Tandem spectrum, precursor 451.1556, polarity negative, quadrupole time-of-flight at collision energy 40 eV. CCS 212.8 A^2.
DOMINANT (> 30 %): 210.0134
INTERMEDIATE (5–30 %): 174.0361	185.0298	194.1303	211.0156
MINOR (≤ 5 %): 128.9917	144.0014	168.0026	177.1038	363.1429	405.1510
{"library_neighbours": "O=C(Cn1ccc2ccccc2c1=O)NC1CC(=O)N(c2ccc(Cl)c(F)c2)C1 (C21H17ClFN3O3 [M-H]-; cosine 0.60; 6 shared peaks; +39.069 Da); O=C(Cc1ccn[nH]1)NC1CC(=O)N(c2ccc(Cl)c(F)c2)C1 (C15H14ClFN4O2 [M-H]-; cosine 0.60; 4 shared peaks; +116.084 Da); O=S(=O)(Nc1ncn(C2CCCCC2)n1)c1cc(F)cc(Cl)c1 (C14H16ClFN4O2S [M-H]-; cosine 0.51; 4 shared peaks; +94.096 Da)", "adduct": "[M+HCOO]-", "neutral_mass": "406.1572", "candidate_formulas": "C20H24ClFN4O2 (+0.5 ppm), C19H31ClO5S (-1.7 ppm), C18H23FN6O2S (-3.3 ppm), C13H27FN2O11 (-6.1 ppm); 156 CHNOPSFCl formulas within 10 ppm", "formula": "C20H24ClFN4O2", "rdbe": "10", "smiles": "Cc1nn(C(C)C)c(C)c1CC(=O)NC1CC(=O)N(c2ccc(Cl)c(F)c2)C1"}
